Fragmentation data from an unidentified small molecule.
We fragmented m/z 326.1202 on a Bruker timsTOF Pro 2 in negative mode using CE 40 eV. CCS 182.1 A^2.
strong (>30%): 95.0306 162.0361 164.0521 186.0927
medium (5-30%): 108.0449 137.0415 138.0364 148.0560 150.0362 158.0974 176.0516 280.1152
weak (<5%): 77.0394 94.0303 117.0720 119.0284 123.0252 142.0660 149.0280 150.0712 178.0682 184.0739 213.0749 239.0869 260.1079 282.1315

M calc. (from [M-H]-): 326.1202 + 1.0073 = 327.1275 Da
Accurate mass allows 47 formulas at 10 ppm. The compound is C19H18FNO3 (+1.2 ppm, 11 rings plus double bonds).
Annotated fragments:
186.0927 C12H12NO-, loss of C7H5FO2
164.0521 C9H7FNO-, loss of C10H10O2
162.0361 C9H5FNO-, loss of C10H12O2
150.0362 C8H5FNO-, loss of C11H12O2
148.0560 C9H7FN-, loss of C10H10O3
137.0415 C8H6FO-, loss of C11H11NO2
95.0306 C6H4F-, loss of C13H13NO3
All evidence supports C19H18FNO3 with the connectivity O=C(O)c1ccccc1C1CCN(C(=O)c2ccc(F)cc2)CC1.
